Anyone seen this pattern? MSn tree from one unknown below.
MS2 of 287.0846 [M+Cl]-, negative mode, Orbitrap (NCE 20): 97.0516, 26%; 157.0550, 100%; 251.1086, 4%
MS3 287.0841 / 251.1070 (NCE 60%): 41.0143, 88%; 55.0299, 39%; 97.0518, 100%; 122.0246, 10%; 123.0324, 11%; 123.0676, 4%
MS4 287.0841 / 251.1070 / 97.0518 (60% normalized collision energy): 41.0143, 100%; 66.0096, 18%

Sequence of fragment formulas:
C10H16ClN6S-, minus ClH gives C10H15N6S-, minus C7H10N2S gives C3H5N4-
formula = C10H16N6S
class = Organoheterocyclic compounds > Azoles > Imidazoles
name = cimetidine
smiles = CN=C(NC#N)NCCSCc1nc[nH]c1C
